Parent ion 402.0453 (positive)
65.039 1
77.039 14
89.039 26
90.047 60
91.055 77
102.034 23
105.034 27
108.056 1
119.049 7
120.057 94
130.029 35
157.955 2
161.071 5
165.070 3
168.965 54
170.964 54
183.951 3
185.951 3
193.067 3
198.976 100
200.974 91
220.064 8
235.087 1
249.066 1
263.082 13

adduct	[M+H]+
neutral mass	401.0375
formula	C18H16BrN3O3
fragments	198.976 C8H8BrO+; 168.965 C7H6Br+; 130.029 C8H4NO+; 91.055 C7H7+; 90.047 C7H6+
smiles	CNC(=O)c1nn(Cc2cc(OC)ccc2Br)c(=O)c2ccccc12
instrument	Bruker timsTOF Pro 2
collision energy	60 eV
ccs	181.2
